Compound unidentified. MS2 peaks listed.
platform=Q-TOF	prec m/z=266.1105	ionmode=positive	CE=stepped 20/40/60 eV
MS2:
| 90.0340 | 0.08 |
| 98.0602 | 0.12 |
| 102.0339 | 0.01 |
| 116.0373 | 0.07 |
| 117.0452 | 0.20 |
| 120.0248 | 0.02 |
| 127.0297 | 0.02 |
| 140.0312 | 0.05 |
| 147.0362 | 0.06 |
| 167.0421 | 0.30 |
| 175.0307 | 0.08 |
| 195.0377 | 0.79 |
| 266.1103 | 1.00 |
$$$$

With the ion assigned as [M+H]+, the free molecule has mass 266.1105 - 1.0073 = 265.1032.
Mass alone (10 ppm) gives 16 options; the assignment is C13H13F2N3O, error +2.1 ppm, RDBE 8.
Annotated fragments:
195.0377 C9H5F2N2O+, loss of pyrrolidine (C4H9N)
175.0307 C9H4FN2O+, loss of C4H10FN
167.0421 C8H5F2N2+, loss of C5H9NO
117.0452 C7H5N2+, loss of C6H9F2NO
116.0373 C7H4N2+, loss of C6H10F2NO
98.0602 C5H8NO+, loss of C8H6F2N2
The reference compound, O=C(c1ccc2[nH]c(C(F)F)nc2c1)N1CCCC1, has the formula C13H13F2N3O.
